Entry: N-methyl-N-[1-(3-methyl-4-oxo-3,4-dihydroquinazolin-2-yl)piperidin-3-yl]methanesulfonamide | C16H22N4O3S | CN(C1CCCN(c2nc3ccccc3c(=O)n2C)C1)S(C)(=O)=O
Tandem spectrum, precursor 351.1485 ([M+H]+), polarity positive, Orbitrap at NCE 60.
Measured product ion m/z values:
s above 30% of base peak: [159.055 [C9H7N2O+],188.082 [C10H10N3O+],214.097 [C12H12N3O+]]
m 5-30%: [67.054 [C5H7+],68.049 [C4H6N+],82.065 [C5H8N+],96.081 [C6H10N+],132.044,158.060,186.066 [C10H8N3O+],200.082 [C11H10N3O+],242.129 [C14H16N3O+]]
